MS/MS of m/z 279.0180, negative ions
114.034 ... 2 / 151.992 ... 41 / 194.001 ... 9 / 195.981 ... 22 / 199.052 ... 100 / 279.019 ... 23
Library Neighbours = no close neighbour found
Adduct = [M-H]-
Formula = C12H9ClN2O4
Fragments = 199.052 C11H7N2O2-, 195.981 C8H3ClNO3-, 151.992 C7H3ClNO-
Smiles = Cc1cc(C(=O)Nc2ccc(Cl)c(C(=O)O)c2)on1
Instrument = Bruker timsTOF Pro 2
Collision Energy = stepped 20/40/60 eV
Ccs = 161.1
